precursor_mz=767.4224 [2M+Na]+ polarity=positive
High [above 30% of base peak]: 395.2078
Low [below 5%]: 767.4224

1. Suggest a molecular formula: C20H28N4O3
2. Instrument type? Bruker timsTOF Pro 2
3. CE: stepped 20/40/60 eV
4. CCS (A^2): 284.1
